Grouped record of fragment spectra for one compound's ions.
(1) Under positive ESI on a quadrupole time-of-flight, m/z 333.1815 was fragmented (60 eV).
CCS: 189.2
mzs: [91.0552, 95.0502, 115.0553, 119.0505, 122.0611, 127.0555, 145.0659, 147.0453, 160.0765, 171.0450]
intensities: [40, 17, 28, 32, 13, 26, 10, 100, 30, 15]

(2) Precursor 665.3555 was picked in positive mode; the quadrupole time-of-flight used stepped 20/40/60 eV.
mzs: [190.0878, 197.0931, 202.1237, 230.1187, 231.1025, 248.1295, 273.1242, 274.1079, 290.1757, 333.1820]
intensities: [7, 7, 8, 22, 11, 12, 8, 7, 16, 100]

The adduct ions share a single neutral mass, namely 332.1742 from 333.1815 as [M+H]+; 332.1741 from 665.3555 as [2M+H]+.
- Best-fit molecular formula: C18H24N2O4
- Identify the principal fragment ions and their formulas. from the [M+H]+ precursor, 160.0765 C10H10NO+; 147.0453 C9H7O2+; 119.0505 C8H7O+; 115.0553 C9H7+; 91.0552 C7H7+
- Which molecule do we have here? propan-2-yl 6-methyl-2-oxo-4-(4-propoxyphenyl)-1,2,3,4-tetrahydropyrimidine-5-carboxylate
- Propose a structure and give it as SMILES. CCCOc1ccc(C2NC(=O)NC(C)=C2C(=O)OC(C)C)cc1
